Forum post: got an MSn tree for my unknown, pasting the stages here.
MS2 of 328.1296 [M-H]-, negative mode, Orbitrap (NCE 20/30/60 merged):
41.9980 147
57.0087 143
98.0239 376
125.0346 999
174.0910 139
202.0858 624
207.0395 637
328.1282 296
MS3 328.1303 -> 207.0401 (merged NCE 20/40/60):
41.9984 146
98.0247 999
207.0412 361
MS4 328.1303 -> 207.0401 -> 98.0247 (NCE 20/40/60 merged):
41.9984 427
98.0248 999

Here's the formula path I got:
C17H18N3O4- -(C8H11N)-> C9H7N2O4- -(C5H3NO2)-> C4H4NO2-
formula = C17H19N3O4
smiles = O=C(NNC(=O)CCC(=O)Nc1ccc(C)cc1C)c1ccco1
